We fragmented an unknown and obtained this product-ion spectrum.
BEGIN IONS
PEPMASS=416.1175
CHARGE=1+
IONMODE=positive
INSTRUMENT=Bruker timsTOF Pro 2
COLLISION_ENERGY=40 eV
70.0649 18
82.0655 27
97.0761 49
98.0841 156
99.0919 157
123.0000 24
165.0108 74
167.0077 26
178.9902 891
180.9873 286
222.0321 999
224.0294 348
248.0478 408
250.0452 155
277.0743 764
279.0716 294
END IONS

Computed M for [M+H]+: 416.1175 - 1.0073 = 415.1102
Against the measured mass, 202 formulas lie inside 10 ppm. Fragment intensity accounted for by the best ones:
C13H21Cl2F2N7O2 +0.1 ppm, 100%
C16H16F3N5O5 -0.3 ppm, 100%
C21H19ClFN3O3 +0.8 ppm, 100%
C19H21ClF3N3S +1.3 ppm, 100%
C17H20F2N3O5P -1.5 ppm, 100%
Peak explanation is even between C21H19ClFN3O3 and C16H16F3N5O5. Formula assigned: C21H19ClFN3O3 (+0.8 ppm, RDBE 13).
Which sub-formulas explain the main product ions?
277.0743 C14H14ClN2O2+, loss of C7H6FNO
248.0478 C13H11ClNO2+, loss of C8H9FN2O
222.0321 C11H9ClNO2+, loss of C10H11FN2O
99.0919 C5H11N2+, loss of C16H9ClFNO3
98.0841 C5H10N2+, loss of C16H10ClFNO3
Parts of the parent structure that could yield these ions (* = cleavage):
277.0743 *CN1CCN(C(=O)c2cc3cc(Cl)ccc3o2)CC1
248.0478 *CCN(CC*)C(=O)c1cc2cc(Cl)ccc2o1
99.0919 *CN1CCN(*)CC1
98.0841 *CN1CCN(*)CC1
Matched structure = 2-[4-(5-chloro-1-benzofuran-2-carbonyl)piperazin-1-yl]-N-(3-fluorophenyl)acetamide, C21H19ClFN3O3, O=C(CN1CCN(C(=O)c2cc3cc(Cl)ccc3o2)CC1)Nc1cccc(F)c1
